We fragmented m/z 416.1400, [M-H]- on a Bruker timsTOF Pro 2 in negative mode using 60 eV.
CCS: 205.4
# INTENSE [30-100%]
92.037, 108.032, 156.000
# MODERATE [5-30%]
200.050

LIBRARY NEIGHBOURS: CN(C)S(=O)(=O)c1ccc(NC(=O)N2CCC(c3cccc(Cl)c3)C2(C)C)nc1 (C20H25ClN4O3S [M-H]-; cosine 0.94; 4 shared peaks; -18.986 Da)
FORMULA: C19H23N5O4S
SMILES: CN(C)S(=O)(=O)c1ccc(NC(=O)N2CCNC(=O)CC2c2ccccc2)nc1
